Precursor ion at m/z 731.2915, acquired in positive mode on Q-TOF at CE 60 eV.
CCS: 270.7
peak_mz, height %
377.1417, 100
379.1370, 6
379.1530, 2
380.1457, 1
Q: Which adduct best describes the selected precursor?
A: [2M+Na]+
Q: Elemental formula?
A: C19H22N4OS
